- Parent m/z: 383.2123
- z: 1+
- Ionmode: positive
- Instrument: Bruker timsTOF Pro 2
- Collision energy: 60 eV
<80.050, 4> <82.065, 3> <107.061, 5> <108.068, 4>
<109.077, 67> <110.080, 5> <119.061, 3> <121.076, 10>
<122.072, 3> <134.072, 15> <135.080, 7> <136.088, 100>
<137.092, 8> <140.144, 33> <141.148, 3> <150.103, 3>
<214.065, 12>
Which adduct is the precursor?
[M+H]+
Formula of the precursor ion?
C18H31N4O3S+
m/z 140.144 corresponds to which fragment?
C9H18N+
Best-fit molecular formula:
C18H30N4O3S
Key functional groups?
amide; sulfonamide; pyrazole
Propose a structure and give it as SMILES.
c12cnn(C)c1CCN(S(C)(=O)=O)C2C(=O)N(C)C1CCC(C)(C)CC1
